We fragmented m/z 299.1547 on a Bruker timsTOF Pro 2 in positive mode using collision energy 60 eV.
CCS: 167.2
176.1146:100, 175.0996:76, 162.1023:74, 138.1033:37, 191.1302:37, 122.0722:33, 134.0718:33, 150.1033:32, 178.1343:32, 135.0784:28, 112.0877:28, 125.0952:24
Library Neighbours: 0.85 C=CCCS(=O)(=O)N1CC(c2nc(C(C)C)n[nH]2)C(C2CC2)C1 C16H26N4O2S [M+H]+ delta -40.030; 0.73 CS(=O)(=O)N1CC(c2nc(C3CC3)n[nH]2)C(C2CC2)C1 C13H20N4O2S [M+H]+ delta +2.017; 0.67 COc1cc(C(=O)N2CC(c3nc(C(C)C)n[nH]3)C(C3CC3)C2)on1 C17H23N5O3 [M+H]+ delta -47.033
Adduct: [M+H]+
Candidate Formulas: C18H19FN2O (-2.4 ppm), C13H22N4O2S (+3.6 ppm), C14H23N2O3P (+9.4 ppm); 28 CHNOPSFCl formulas within 10 ppm
Formula: C13H22N4O2S
Smiles: CC(C)c1n[nH]c(C2CN(S(C)(=O)=O)CC2C2CC2)n1
